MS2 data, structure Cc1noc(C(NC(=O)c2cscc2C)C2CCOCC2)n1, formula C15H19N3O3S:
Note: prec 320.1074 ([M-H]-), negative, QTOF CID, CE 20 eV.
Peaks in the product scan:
- minor (up to 5%): 110.060 [C6H8NO-] / 252.069 / 168.016
- moderate (5 to 30%): 140.022
- major (over 30%): 236.075 [C12H14NO2S-] / 320.107 [C15H18N3O3S-] / 279.082 [C13H15N2O3S-] / 140.017 [C6H6NOS-]
CCS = 179.8
